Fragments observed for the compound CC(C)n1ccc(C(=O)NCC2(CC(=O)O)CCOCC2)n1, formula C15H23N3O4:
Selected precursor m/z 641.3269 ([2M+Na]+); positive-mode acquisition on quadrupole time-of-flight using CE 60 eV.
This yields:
82.065 20 C5H8N+
95.024 4 C4H3N2O+
137.071 30 C7H9N2O+
332.159 100 C15H23N3NaO4+
CCS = 259.3
